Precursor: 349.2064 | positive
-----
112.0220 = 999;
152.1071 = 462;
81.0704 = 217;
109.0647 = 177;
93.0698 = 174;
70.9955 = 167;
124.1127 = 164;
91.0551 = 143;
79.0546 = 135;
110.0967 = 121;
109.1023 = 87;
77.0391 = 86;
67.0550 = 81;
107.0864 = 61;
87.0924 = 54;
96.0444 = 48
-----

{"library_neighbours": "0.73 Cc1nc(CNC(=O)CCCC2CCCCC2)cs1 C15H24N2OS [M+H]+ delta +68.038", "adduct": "[M+H]+", "neutral_mass": "348.1984", "formula": "C18H28N4OS", "fragments": "152.1071 C9H14NO+, 112.0220 C5H6NS+, 81.0704 C6H9+", "rdbe": "7", "smiles": "Cc1ncc(CN2CCN(C(=O)CC3CC4CCC(C3)N4)CC2)s1", "name": "2-{8-azabicyclo[3.2.1]octan-3-yl}-1-{4-[(2-methyl-1,3-thiazol-5-yl)methyl]piperazin-1-yl}ethan-1-one", "instrument": "Bruker timsTOF Pro 2", "collision_energy": "60 eV", "ccs": "284.3"}
